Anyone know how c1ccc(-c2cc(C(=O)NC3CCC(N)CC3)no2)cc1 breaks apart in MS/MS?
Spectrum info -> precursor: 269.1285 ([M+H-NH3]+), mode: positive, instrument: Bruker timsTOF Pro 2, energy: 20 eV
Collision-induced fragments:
low, 0-5% | 98.0961 [C6H12N+], 104.0500 [C7H6N+], 127.0474, 148.0785, 190.0528
mid, 5-30% | 81.0700 [C6H9+], 126.0918 [C7H12NO+], 172.0413 [C10H6NO2+]
high, 30-100% | 144.0446 [C9H6NO+], 189.0665 [C10H9N2O2+], 269.1295 [C16H17N2O2+]
CCS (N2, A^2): 193.9
